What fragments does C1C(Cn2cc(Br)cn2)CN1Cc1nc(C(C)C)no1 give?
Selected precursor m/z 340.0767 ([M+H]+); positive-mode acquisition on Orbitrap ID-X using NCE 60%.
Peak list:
228.0132/100% "C8H11BrN3+"
199.9944/11% "C7H9BrN2+"
198.9866/49% "C7H8BrN2+"
184.9709/17% "C6H6BrN2+"
171.9630/13% "C5H5BrN2+"
158.9552/45% "C4H4BrN2+"
145.9472/11% "C3H3BrN2+"
124.0868/13% "C6H10N3+"
119.0602/7% "C7H7N2+"
84.0554/20% "C3H6N3+"
82.0649/46% "C5H8N+"
80.0493/10% "C5H6N+"
67.0415/9% "C4H5N+"
55.0542/31% "C4H7+"
55.0290/26% "C2H3N2+"
42.0338/18% "C2H4N+"
